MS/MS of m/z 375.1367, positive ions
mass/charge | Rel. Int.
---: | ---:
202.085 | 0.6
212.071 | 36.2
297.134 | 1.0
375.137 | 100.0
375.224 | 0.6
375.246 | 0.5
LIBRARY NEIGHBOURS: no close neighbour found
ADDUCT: [M+H]+
FORMULA: C19H22N2O4S
PRECURSOR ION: C19H23N2O4S+
FRAGMENTS: 212.071 C13H10NO2+
SMILES: C(=O)(NCC1CCS(=O)(=O)CC1)c1cncc(-c2ccc(OC)cc2)c1
INSTRUMENT: Orbitrap ID-X
COLLISION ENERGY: NCE 20%
